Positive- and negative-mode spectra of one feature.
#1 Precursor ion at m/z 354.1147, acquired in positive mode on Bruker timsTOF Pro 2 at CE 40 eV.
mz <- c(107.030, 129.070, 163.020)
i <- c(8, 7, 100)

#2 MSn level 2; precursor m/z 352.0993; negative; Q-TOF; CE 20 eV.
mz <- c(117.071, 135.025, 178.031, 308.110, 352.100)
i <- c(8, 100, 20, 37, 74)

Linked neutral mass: 353.1074 from 354.1147 as [M+H]+; 353.1066 from 352.0993 as [M-H]-
1. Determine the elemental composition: C20H16FNO4
2. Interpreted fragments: from the [M+H]+ precursor, 163.020 C9H4FO2+, 129.070 C10H9+, 107.030 C7H4F+
3. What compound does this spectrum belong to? (3S,4R)-1-(7-fluoro-1-benzofuran-2-carbonyl)-4-phenylpyrrolidine-3-carboxylic acid
4. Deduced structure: O=C(O)C1CN(C(=O)c2cc3cccc(F)c3o2)CC1c1ccccc1
